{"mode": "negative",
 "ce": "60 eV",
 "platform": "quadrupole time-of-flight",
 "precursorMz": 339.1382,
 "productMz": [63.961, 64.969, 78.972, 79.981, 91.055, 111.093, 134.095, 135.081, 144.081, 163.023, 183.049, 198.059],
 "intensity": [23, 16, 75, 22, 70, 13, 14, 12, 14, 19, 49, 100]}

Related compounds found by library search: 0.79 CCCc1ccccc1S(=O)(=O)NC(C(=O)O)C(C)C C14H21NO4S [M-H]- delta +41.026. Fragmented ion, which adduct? [M-H]-. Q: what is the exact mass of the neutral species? 340.1457. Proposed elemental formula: C16H24N2O4S. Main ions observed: 198.059 C9H12NO2S-; 183.049 C9H11O2S-; 163.023 C9H7OS-; 91.055 C7H7-; 79.981 H2NO2S-; 78.972 HNO2S-; 64.969 HO2S-; 63.961 O2S-. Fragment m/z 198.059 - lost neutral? C7H11NO2. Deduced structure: CCCc1ccccc1S(=O)(=O)NC1CCN(CC(=O)O)CC1.
